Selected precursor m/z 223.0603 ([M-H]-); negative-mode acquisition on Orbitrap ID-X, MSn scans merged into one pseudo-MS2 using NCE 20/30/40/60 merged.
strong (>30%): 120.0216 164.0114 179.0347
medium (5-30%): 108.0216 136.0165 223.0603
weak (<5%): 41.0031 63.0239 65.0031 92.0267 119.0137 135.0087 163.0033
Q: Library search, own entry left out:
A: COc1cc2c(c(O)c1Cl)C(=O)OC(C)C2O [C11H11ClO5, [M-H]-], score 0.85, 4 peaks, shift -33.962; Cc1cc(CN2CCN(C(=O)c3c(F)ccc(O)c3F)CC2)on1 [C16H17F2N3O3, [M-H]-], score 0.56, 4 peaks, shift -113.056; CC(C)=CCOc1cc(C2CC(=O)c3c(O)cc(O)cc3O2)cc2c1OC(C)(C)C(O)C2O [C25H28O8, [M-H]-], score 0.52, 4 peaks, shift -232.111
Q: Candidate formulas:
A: C6H13ClN4O3 (-0.2 ppm), C12H13FOS (+2.1 ppm), C9H14F2O2S (-3.0 ppm), C11H12O5 (-4.0 ppm); 5 CHNOPSFCl formulas within 5 ppm
Q: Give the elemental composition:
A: C11H12O5
Q: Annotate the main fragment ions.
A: 179.0347 C9H7O4-; 164.0114 C8H4O4-; 136.0165 C7H4O3-; 120.0216 C7H4O2-; 108.0216 C6H4O2-
Q: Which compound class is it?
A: Organoheterocyclic compounds > Benzopyrans > 2-benzopyrans
Q: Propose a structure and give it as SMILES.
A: C1(C)OC(=O)c2c(O)cc(OC)cc2C1O
Q: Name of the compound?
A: 4,8-dihydroxy-6-methoxy-3-methyl-3,4-dihydro-1h-isochromen-1-one
